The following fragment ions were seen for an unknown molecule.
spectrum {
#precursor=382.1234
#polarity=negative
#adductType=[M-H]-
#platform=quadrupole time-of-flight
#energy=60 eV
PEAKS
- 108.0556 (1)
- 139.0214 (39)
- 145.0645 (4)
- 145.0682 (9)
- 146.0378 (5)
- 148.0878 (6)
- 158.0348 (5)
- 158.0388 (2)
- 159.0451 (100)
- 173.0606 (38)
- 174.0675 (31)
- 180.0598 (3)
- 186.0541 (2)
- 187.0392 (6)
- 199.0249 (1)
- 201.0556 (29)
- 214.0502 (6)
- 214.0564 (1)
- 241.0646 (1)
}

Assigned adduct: [M-H]-. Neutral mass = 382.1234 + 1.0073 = 383.1307 Da.
Mass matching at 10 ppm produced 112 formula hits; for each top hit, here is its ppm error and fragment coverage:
C20H21N3O3S +0.8 ppm, 100%
C13H21N9OS2 -1.0 ppm, 100%
C15H16F3N7O2 -2.8 ppm, 100%
Tied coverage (C20H21N3O3S / C13H21N9OS2). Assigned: C20H21N3O3S | +0.8 ppm | RDBE 12
Product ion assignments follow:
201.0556 C12H9O3-, loss of C8H11N3S
187.0392 C11H7O3-, loss of C9H13N3S
173.0606 C11H9O2-, loss of C9H11N3OS
159.0451 C10H7O2-, loss of C10H13N3OS
148.0878 C8H10N3-, loss of C12H10O3S
Which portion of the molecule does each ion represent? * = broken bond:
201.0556 *Cc1cc(=O)oc2cc(O)c(CC)cc12
187.0392 *c1cc(=O)oc2cc(O)c(CC)cc12
173.0606 *c1cc2oc(=O)cc(*)c2cc1CC
148.0878 *c1nnc(C2CC2)n1CC=C
Taken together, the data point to C(C)c1cc2c(CSc3nnc(C4CC4)n3CC=C)cc(=O)oc2cc1O (C20H21N3O3S).
